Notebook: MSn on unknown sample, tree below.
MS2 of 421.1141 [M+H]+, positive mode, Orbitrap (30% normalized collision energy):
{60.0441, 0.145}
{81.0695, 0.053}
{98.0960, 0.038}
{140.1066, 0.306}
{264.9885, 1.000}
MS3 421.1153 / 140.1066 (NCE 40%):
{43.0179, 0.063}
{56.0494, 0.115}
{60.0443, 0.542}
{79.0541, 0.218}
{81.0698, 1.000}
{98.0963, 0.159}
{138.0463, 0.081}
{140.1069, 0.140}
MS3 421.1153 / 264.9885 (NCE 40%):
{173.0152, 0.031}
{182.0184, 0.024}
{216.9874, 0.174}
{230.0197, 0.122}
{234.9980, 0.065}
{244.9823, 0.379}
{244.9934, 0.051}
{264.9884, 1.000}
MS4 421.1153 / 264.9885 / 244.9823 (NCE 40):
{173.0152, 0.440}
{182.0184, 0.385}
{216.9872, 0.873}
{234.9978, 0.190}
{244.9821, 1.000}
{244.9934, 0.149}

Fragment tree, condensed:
C21H23ClFN2O2S+, minus C13H9ClFNOS gives C8H14NO+
C21H23ClFN2O2S+, minus C8H16N2O gives C13H7ClFOS+, minus FH gives C13H6ClOS+
Formula	C21H22ClFN2O2S
Smiles	CC(=O)NC1CCC(NC(=O)c2c(F)cccc2Sc2ccc(Cl)cc2)CC1
Name	2-[(4-chlorophenyl)sulfanyl]-N-(4-acetamidocyclohexyl)-6-fluorobenzamide
